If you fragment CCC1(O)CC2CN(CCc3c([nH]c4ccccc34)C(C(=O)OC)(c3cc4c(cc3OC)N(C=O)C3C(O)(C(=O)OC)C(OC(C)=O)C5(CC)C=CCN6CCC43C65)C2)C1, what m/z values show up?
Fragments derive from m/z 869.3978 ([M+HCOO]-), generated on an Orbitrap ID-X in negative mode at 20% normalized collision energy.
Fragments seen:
# MZ height assignment
59.013 100 C2H3O2-
75.008 15
661.341 11 C40H45N4O5-
733.359 18
